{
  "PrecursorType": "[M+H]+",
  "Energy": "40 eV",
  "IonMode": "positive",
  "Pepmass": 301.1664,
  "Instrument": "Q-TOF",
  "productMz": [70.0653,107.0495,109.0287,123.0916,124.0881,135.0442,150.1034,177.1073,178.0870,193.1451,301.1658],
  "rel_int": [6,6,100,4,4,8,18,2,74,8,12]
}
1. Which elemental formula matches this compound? C16H20N4O2
2. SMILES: Cc1cc(N2CCN(C(=O)c3ccoc3C)CC2)nc(C)n1
